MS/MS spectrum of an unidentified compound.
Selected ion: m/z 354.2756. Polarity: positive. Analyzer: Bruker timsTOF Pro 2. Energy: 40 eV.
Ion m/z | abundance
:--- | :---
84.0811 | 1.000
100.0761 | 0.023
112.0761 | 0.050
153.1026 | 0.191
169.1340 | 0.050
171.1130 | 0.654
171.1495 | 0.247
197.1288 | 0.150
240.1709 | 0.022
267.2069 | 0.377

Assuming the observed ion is [M+H]+, M is 354.2756 - 1.0073 = 353.2683 Da.
Even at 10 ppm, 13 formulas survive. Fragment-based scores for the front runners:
C12H35N9OS -0.6 ppm, 66%
C19H35N3O3 +1.4 ppm, 100%
C13H36N7O2P +4.3 ppm, 60%
C12H32FN9O2 +5.7 ppm, 60%
C15H31N9O +9.0 ppm, 71%
Best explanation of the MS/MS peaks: C19H35N3O3 (+1.4 ppm, RDBE 4).
How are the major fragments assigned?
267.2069 C15H27N2O2+, loss of morpholine (C4H9NO)
197.1288 C10H17N2O2+, loss of C9H19NO
171.1495 C9H19N2O+, loss of C10H17NO2
171.1130 C8H15N2O2+, loss of C11H21NO
169.1340 C9H17N2O+, loss of C10H19NO2
153.1026 C8H13N2O+, loss of C11H23NO2
112.0761 C6H10NO+, loss of C13H26N2O2
84.0811 C5H10N+, loss of C14H26N2O3
Substructures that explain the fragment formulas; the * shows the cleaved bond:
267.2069 *CC1CCCN1C(=O)NCCOC1CCCCCC1
197.1288 *C(=O)N1CCCC1CN1CCOCC1
171.1495 *N1CCCC1CN1CCOCC1
171.1130 *CC1CCCN1C(=O)NCCO*
Output: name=N-[2-(cycloheptyloxy)ethyl]-2-[(morpholin-4-yl)methyl]pyrrolidine-1-carboxamide; formula=C19H35N3O3; smiles=O=C(NCCOC1CCCCCC1)N1CCCC1CN1CCOCC1
